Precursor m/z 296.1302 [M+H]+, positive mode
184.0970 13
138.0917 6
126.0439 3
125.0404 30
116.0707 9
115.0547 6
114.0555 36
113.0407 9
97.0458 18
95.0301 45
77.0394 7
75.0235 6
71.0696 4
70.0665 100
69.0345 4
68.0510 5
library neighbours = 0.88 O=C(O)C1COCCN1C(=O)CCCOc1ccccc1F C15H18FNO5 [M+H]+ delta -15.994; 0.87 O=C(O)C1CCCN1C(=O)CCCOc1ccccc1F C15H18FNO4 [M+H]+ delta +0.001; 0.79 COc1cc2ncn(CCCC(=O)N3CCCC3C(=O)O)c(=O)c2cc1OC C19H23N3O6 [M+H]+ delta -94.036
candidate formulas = C15H18FNO4 (+3.2 ppm), C13H20F3NOS (+3.9 ppm), C15H19ClFN3 (-7.6 ppm), C10H16F3N5O2 (-9.1 ppm); 26 CHNOPSFCl formulas within 10 ppm
formula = C15H18FNO4
fragments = 184.0970 C9H14NO3+; 125.0404 C7H6FO+; 116.0707 C5H10NO2+; 114.0555 C5H8NO2+; 113.0407 C6H6FO+; 97.0458 C6H6F+; 95.0301 C6H4F+; 70.0665 C4H8N+
smiles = O=C(O)C1CCCN1C(=O)CCCOc1cccc(F)c1
instrument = Bruker timsTOF Pro 2
collision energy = 60 eV
ccs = 168.2
